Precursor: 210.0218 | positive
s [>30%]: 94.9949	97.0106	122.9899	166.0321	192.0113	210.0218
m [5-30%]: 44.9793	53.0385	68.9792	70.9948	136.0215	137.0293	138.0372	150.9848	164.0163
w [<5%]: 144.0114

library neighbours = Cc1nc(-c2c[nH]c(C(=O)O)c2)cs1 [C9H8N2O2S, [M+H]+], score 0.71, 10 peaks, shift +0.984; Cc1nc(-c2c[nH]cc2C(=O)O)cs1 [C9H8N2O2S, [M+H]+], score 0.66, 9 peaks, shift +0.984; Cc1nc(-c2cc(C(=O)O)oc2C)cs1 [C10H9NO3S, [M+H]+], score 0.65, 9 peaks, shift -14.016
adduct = [M+H]+
neutral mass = 209.0147
formula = C9H7NO3S
rdbe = 7
groups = carboxylic acid; furan; thiazole
smiles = n1c(-c2cc(C(=O)O)co2)csc1C
instrument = Orbitrap ID-X, MSn scans merged into one pseudo-MS2
collision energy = merged NCE 20/30/40/45/60
